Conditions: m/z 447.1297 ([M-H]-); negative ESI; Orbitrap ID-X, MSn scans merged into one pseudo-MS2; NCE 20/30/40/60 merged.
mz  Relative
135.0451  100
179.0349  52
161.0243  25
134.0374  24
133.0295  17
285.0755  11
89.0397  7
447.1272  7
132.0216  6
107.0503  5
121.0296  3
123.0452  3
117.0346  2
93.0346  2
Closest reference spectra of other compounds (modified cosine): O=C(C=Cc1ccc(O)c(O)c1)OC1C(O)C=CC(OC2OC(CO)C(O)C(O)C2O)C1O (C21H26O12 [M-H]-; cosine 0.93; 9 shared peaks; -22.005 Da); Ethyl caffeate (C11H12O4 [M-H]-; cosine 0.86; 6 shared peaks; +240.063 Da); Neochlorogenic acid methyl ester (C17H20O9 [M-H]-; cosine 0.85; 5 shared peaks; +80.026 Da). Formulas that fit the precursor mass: C22H24O10 (+0.1 ppm), C14H25ClF3N6O3P (+0.8 ppm), C18H26ClF5N2OS (-1.1 ppm), C23H20N4O6 (-2.9 ppm), C24H24N4OS2 (-4.9 ppm); 141 CHNOPSFCl formulas within 5 ppm. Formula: C22H24O10. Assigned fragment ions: 285.0755 C16H13O5-; 179.0349 C9H7O4-; 161.0243 C9H5O3-; 135.0451 C8H7O2-; 134.0374 C8H6O2-; 133.0295 C8H5O2-; 132.0216 C8H4O2-; 89.0397 C7H5-. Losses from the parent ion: C6H10O5 (an anhydrohexose) to 285.0755. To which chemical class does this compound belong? Carbohydrates and carbohydrate conjugates. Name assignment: populoside. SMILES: O=C(C=Cc1ccc(O)c(O)c1)OCc1ccccc1OC1OC(CO)C(O)C(O)C1O.
